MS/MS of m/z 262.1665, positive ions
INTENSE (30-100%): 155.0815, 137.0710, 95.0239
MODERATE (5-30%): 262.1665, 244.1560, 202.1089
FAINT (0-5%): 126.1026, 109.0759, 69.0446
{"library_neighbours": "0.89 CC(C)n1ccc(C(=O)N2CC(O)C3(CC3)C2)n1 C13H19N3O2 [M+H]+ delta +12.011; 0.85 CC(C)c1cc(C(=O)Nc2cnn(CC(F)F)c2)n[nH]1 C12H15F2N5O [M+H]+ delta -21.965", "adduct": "[M+H]+", "formula": "C13H19N5O", "precursor_ion": "C13H20N5O+", "fragments": "244.1560 C13H18N5+, 202.1089 C10H12N5+, 137.0710 C7H9N2O+, 109.0759 C6H9N2+, 95.0239 C4H3N2O+", "smiles": "CCc1nn(C)cc1NC(=O)c1ccn(C(C)C)n1", "instrument": "Orbitrap ID-X", "collision_energy": "30% (normalized)"}
